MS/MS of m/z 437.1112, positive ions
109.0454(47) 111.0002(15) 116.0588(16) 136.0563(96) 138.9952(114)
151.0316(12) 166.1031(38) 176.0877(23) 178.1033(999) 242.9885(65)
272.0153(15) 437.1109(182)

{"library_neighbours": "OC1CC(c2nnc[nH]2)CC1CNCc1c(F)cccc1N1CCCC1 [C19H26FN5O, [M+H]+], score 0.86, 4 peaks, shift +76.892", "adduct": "[M+H]+", "formula": "C21H22ClFN2O3S", "smiles": "O=C(NCc1c(F)cccc1N1CCCC1)C1(S(=O)(=O)c2ccc(Cl)cc2)CC1", "instrument": "Bruker timsTOF Pro 2", "collision_energy": "stepped 20/40/60 eV"}
